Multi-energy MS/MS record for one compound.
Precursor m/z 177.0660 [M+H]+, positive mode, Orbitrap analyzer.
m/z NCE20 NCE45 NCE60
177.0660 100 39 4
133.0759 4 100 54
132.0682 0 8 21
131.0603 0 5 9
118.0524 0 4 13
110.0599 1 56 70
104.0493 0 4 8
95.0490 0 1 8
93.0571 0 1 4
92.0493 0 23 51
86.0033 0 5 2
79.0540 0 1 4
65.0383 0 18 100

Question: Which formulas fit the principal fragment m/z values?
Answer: 133.0759 C8H9N2+; 132.0682 C8H8N2+; 118.0524 C7H6N2+
Question: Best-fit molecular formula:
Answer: C9H8N2O2
Question: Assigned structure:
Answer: Cc1ccc2ncc(C(=O)O)n2c1
